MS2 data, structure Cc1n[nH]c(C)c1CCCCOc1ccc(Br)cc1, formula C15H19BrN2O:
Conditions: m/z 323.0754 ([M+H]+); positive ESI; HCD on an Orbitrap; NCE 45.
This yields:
109.0757  100 C6H9N2+
151.1229  37 C9H15N2+
137.1072  11 C8H13N2+
123.0915  9 C7H11N2+
110.0836  6 C6H10N2+
97.0757  5 C5H9N2+
69.0569  5
184.9599  3 C7H6BrO+
68.0491  3
55.0540  2 C4H7+
